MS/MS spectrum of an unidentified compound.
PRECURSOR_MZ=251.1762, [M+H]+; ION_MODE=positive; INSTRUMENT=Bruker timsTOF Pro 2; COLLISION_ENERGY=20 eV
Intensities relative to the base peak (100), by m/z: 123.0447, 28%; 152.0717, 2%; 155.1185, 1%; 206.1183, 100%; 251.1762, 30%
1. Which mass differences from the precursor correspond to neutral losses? C2H7N (dimethylamine or ethylamine) to 206.1183
2. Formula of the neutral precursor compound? C14H22N2O2
3. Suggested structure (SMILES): Cc1coc(C(=O)N2CCCC(N(C)C)C2)c1C
